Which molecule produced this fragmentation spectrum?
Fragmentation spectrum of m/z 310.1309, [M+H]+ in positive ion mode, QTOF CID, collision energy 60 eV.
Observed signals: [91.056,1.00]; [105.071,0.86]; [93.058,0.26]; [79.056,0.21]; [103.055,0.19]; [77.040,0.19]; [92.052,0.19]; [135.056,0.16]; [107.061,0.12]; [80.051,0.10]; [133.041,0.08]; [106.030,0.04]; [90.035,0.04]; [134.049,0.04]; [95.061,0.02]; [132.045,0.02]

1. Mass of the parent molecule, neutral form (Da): 309.1226
2. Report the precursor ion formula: C16H16N5O2+
3. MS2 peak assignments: 105.071 C8H9+, 103.055 C8H7+, 93.058 C6H7N+, 91.056 C7H7+, 90.035 C6H4N+, 79.056 C6H7+, 77.040 C6H5+
4. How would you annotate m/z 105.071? C8H9+
5. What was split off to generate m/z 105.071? C8H7N5O2
6. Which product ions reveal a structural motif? 91.056 = benzyl/tropylium, 77.040 = phenyl
7. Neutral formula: C16H15N5O2
8. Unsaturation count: 12
9. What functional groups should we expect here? amide; benzene ring
10. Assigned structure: O=C(CCc1ccccc1)Nc1ccc(-n2nn[nH]c2=O)cc1
11. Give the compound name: N-[4-(5-oxo-4,5-dihydro-1H-1,2,3,4-tetrazol-1-yl)phenyl]-3-phenylpropanamide
